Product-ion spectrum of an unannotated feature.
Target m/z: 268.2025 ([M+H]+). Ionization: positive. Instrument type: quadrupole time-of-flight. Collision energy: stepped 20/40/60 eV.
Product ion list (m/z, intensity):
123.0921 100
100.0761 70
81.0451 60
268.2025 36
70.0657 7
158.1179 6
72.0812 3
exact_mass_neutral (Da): 267.1947. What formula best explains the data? C14H25N3O2. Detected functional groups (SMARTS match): methoxy; tertiary amine; morpholine; imidazole. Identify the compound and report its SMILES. COCCC1COCCN1Cc1nccn1C(C)C.
